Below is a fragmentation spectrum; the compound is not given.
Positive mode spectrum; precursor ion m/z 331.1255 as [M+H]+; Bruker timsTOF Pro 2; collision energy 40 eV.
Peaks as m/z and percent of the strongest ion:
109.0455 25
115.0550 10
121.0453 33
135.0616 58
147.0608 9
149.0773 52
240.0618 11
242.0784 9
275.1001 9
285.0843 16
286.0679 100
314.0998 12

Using [M+H]+, the arithmetic 331.1255 - 1.0073 gives 330.1182 Da for M.
With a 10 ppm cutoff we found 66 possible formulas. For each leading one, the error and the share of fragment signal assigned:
C18H16F2N2O2 +0.7 ppm, 100%
C13H17ClF2N6 +3.3 ppm, 94%
C11H13F3N8O +5.4 ppm, 97%
Fragment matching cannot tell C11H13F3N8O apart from C18H16F2N2O2; the correct formula is C18H16F2N2O2 (+0.7 ppm, RDBE 11).
How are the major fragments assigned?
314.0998 C18H14F2NO2+, loss of ammonia (H3N)
286.0679 C16H10F2NO2+, loss of C2H7N
285.0843 C16H11F2N2O+, loss of C2H6O
242.0784 C15H10F2N+, loss of C3H7NO2
240.0618 C15H8F2N+, loss of C3H9NO2
147.0608 C10H8F+, loss of C8H9FN2O2
121.0453 C8H6F+, loss of C10H11FN2O2
The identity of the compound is NC(=O)c1cc(NC(=O)C2(c3cccc(F)c3)CCC2)ccc1F, formula C18H16F2N2O2.
